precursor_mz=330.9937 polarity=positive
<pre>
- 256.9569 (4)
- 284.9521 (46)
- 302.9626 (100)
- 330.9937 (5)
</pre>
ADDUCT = [M+H]+
FORMULA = C11H11IN2O2
FRAGMENTS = 302.9626 C9H8IN2O2+; 284.9521 C9H6IN2O+; 256.9569 C8H6IN2+
SMILES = CCOC(=O)c1nc2ccc(C)cn2c1I
INSTRUMENT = Orbitrap ID-X
COLLISION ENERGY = 30% (normalized)
